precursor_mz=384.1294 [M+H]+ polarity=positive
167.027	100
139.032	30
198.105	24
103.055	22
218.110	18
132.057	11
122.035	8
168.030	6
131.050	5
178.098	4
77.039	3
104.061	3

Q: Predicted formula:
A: C18H20ClF2N3O2
Q: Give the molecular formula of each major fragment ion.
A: 103.055 C8H7+
Q: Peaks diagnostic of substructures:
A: 77.039 = phenyl
Q: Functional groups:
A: amide, benzene ring, pyrazole, aryl chloride
Q: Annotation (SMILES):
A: CC(C)Cn1ncc(C(=O)NC2CCOc3c(Cl)cccc32)c1C(F)F
Q: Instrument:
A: Bruker timsTOF Pro 2
Q: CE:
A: 20/40/60 eV combined
Q: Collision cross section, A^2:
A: 188.9
